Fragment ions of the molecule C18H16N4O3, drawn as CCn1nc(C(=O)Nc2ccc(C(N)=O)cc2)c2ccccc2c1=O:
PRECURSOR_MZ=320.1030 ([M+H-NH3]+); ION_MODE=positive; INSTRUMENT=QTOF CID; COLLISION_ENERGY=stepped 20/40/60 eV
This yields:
MZ: 130.0292 320.1029 201.0668 102.0340 145.0404 173.0709 121.0287 90.0340
height: 100 90 56 52 20 16 12 10
Collision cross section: 175.1
